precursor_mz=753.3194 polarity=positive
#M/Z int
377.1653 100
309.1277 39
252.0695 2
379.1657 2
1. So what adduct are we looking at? [2M+H]+
2. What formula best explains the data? C18H24N4O3S
3. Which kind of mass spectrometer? Bruker timsTOF Pro 2
4. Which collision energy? stepped 20/40/60 eV
5. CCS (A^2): 256.2
